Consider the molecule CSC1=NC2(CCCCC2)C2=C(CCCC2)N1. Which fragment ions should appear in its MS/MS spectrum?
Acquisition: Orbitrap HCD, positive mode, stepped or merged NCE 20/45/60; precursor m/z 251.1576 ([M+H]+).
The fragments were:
ProductMz & I(rel) & Ion \\
251.1574 & 1000 & C14H23N2S+ \\
203.1544 & 353 & C13H19N2+ \\
178.1593 & 143 & C12H20N+ \\
74.0057 & 134 & C2H4NS+ \\
234.1312 & 112 & C14H20NS+ \\
81.0697 & 98 & C6H9+ \\
110.0963 & 83 & C7H12N+ \\
175.1232 & 63 & C11H15N2+ \\
91.0540 & 54 & C7H7+ \\
79.0540 & 53 & C6H7+ \\
186.1279 & 41 & C13H16N+ \\
67.0540 & 39 & C5H7+ \\
